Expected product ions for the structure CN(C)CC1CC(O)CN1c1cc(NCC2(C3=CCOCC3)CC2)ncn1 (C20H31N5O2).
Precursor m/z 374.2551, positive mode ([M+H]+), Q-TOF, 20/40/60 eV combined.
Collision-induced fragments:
374.2569 <100> 193.1088 <52>
329.1980 <47> 299.1874 <41>
166.0978 <17> 205.1089 <9>
175.0983 <4> 135.0668 <3>
CCS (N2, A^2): 191.2
